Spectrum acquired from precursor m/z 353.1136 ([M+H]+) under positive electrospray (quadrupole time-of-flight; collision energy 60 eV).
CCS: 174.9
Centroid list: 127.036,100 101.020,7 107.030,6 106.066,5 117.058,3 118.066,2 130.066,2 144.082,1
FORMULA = C17H18F2N2O2S
SMILES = O=S(=O)(Cc1ccc(F)cc1F)NCC1(c2ccccn2)CCC1
